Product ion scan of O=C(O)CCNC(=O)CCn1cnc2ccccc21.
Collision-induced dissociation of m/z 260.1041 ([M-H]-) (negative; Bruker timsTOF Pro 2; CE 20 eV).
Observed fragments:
{"data": [[117.047, 100], [142.050, 38], [188.087, 7], [260.103, 3]]}
CCS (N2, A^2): 165.1
